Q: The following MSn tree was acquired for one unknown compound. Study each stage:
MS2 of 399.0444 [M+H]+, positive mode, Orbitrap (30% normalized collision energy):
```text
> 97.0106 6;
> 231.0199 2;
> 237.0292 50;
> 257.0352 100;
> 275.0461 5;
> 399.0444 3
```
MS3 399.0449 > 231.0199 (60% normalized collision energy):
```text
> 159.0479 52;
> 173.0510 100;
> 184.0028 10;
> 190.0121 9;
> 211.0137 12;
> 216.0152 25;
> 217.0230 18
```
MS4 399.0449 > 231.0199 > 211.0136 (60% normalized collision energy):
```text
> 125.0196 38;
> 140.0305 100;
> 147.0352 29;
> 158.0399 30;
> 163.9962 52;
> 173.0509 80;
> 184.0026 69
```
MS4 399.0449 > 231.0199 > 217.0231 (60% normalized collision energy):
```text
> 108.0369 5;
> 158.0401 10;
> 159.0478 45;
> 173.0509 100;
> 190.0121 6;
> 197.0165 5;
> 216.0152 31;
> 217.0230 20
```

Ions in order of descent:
C17H14F3N2O2S2+ -(C8H8O2S)-> C9H6F3N2S+ -(FH)-> C9H5F2N2S+
Question: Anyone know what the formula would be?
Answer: C17H13F3N2O2S2
Question: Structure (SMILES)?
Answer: O=C(Cc1cccs1)OC1CN(c2nc3c(C(F)(F)F)cccc3s2)C1
